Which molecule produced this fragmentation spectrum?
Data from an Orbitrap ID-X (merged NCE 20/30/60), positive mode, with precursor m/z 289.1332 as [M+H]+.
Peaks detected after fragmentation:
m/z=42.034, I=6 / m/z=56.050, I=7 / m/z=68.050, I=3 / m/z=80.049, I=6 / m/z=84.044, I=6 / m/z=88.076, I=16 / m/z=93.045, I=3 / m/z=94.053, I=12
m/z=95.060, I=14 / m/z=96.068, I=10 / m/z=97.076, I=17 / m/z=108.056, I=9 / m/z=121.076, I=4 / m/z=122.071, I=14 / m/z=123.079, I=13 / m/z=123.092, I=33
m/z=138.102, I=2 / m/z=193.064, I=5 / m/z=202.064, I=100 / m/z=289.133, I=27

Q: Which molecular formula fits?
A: C11H20N4O3S
Q: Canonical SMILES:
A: Cc1nn(C)cc1C(C)NS(=O)(=O)N1CCOCC1
